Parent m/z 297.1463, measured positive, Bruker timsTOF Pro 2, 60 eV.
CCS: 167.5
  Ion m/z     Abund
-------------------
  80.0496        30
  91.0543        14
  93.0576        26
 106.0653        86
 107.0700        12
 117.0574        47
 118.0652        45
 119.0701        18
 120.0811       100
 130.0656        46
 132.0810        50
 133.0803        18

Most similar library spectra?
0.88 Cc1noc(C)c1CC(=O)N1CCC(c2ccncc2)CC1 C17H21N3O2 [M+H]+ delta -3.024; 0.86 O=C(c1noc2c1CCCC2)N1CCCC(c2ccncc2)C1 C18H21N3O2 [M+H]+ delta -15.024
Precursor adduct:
[M+H]+
Which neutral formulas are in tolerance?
C17H19F3O (+0.8 ppm), C15H16N6O (+1.6 ppm), C14H29ClS2 (-3.0 ppm), C11H22ClFN4O2 (-8.5 ppm); 30 CHNOPSFCl formulas within 10 ppm
Molecular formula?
C15H16N6O
Main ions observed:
132.0810 C9H10N+, 130.0656 C9H8N+, 120.0811 C8H10N+, 118.0652 C8H8N+, 117.0574 C8H7N+, 106.0653 C7H8N+, 93.0576 C6H7N+, 80.0496 C5H6N+
Please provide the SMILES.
N#Cc1ncn(CC(=O)N2CCC(c3ccncc3)CC2)n1
